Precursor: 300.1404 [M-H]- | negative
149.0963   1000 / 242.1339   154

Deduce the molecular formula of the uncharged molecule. C18H20FNO2
Note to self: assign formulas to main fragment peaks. 242.1339 C16H17FN-
Candidate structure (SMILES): CC(C)(C)c1ccc(COC(=O)Nc2ccc(F)cc2)cc1
Instrument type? Orbitrap ID-X
Energy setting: 60% (normalized)
